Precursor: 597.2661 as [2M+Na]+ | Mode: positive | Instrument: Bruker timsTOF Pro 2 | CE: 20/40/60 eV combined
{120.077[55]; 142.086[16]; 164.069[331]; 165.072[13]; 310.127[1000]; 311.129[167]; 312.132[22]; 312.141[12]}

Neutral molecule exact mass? 287.1382
MolecularFormula: C14H17N5O2
Report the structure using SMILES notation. C1CCN(Cc2nnnn2-c2ccccc2)C(C(=O)O)C1
